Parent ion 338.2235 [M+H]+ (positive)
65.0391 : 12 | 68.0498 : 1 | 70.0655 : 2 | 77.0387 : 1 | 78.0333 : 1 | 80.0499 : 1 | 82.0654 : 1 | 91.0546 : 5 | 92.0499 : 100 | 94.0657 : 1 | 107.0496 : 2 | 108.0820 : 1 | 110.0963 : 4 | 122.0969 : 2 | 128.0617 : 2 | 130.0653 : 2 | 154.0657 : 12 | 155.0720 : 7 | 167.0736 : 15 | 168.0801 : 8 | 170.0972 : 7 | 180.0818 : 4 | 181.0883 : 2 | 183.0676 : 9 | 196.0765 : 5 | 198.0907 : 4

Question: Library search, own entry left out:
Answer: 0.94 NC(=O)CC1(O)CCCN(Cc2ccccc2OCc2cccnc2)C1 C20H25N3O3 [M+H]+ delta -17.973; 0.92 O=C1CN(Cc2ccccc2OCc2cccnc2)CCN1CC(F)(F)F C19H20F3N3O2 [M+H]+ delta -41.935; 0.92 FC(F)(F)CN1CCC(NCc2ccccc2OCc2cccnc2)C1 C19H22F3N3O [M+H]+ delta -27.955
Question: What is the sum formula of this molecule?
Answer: C21H27N3O
Question: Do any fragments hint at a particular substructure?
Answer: 91.0546 = benzyl/tropylium
Question: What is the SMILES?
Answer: c1cncc(COc2ccccc2CNCC2CCN(C3CC3)C2)c1
Question: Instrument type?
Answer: Bruker timsTOF Pro 2
Question: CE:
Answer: 60 eV
Question: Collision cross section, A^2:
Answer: 176.5
